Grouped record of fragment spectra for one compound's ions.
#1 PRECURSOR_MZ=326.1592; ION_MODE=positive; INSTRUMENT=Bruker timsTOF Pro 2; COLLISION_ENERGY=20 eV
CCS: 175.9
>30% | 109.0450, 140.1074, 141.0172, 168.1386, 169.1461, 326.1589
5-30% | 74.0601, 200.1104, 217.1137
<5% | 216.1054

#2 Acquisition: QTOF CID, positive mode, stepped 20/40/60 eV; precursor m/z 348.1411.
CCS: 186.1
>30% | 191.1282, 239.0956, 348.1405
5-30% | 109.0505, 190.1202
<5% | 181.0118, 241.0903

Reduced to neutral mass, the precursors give 325.1519 from 326.1592 as [M+H]+; 325.1519 from 348.1411 as [M+Na]+.
Question: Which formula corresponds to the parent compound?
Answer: C17H24FNO2S
Question: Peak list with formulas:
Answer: from the [M+H]+ precursor, 169.1461 C10H19NO+; 168.1386 C10H18NO+; 141.0172 C7H6FS+; 140.1074 C8H14NO+; 109.0450 C7H6F+
Question: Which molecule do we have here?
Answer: N-(cyclohexylmethyl)-2-[(2-fluorophenyl)methanesulfinyl]propanamide
Question: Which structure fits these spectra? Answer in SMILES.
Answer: CC(C(=O)NCC1CCCCC1)S(=O)Cc1ccccc1F
